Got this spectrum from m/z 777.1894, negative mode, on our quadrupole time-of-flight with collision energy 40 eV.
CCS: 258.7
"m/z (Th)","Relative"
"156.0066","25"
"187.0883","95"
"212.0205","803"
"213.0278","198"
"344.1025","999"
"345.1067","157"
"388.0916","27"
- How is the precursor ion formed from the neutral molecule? [2M-H]-
- State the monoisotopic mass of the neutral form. 389.0987
- What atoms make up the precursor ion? C38H27F6N6O6-
- State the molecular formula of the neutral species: C19H14F3N3O3
- Total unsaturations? 13
- Detected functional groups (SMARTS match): carboxylic acid; tertiary amine; benzene ring; aryl fluoride
- Structural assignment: O=C(O)C1CN(Cc2nc(-c3cc(F)c(F)c(F)c3)no2)Cc2ccccc21
